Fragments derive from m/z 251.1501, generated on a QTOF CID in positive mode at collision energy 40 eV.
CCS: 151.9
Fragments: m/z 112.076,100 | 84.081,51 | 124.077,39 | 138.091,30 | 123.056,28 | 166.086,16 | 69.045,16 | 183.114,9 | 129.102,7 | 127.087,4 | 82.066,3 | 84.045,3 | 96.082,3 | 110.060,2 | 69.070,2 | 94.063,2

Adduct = [M+H]+
Formula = C12H18N4O2
Smiles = NC(=O)C1CCCN(C(=O)CCn2cccn2)C1
